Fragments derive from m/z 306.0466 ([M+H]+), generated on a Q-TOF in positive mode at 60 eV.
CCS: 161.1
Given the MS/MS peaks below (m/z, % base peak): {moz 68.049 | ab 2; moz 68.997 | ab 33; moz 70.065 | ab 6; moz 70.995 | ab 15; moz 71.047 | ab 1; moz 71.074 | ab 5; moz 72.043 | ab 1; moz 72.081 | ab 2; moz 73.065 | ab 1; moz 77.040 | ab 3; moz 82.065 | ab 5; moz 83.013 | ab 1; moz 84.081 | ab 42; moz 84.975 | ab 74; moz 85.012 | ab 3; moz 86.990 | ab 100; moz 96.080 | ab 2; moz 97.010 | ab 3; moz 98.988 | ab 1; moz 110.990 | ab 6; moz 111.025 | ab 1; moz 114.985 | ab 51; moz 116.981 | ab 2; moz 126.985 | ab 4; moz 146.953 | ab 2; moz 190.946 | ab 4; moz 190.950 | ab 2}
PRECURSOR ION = C11H16NO5S2+
FRAGMENTS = 114.985 C4H3O2S+; 110.990 C5H3OS+; 84.081 C5H10N+
FORMULA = C11H15NO5S2
SMILES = OC(=O)c1ccc(S(=O)(=O)N2CCOC(C)C2C)s1
